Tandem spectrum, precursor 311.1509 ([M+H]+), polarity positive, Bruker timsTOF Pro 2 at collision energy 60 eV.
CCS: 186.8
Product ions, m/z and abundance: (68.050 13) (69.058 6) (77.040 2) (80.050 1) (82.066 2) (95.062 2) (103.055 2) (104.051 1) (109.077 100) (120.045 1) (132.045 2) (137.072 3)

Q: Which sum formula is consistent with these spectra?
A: C17H18N4O2
Q: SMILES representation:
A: Cc1n[nH]c(C)c1CC(=O)N1CC(Oc2ccc(C#N)cc2)C1
